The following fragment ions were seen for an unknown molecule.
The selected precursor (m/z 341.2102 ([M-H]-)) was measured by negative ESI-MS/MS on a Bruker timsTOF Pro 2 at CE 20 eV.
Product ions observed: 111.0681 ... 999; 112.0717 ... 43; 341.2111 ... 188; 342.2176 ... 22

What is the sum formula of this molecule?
C18H26N6O
Structure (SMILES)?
CC(NC(=O)NCC1CCN(Cc2ccccc2)CC1)c1nc[nH]n1
